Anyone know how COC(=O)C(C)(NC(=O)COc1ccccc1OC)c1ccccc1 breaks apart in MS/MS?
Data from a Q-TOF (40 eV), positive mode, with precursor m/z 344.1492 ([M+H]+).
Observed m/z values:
91.055 6
103.055 100
120.081 6
122.037 43
131.050 7
135.081 52
137.061 33
163.076 4
CCS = 175.2
